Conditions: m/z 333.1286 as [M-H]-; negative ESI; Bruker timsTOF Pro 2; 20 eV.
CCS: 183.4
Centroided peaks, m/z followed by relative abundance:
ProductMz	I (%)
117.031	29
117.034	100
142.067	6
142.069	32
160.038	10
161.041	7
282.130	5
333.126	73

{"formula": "C17H22N2O3S", "smiles": "CC(C)(CNC(=O)c1cc2ccccc2o1)N1CCS(=O)CC1", "name": "N-[2-methyl-2-(1-oxo-1lambda4-thiomorpholin-4-yl)propyl]-1-benzofuran-2-carboxamide"}
